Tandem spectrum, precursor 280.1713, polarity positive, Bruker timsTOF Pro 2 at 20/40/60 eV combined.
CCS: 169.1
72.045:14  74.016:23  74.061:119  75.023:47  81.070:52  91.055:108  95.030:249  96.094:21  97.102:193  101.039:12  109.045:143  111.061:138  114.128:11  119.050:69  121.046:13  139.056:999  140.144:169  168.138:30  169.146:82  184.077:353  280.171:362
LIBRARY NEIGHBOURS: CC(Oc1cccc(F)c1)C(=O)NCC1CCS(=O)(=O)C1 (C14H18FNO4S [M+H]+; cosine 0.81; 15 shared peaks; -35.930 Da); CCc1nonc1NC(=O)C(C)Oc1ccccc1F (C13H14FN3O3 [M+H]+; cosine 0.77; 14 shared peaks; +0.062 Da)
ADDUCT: [M+H]+
NEUTRAL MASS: 279.1635
CANDIDATE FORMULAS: C16H22FNO2 (+2.0 ppm), C13H23F2NO3 (-2.1 ppm), C11H23ClFN5 (+5.1 ppm), C8H21N7O4 (-5.3 ppm), C16H25NOS (-6.0 ppm); 9 CHNOPSFCl formulas within 10 ppm
FORMULA: C16H22FNO2
FRAGMENTS: 184.077 C9H11FNO2+; 140.144 C9H18N+; 139.056 C8H8FO+; 111.061 C7H8F+; 109.045 C7H6F+; 97.102 C7H13+; 95.030 C6H4F+; 74.061 C3H8NO+
SMILES: CC(Oc1ccc(F)cc1)C(=O)NC1CCCCC1C
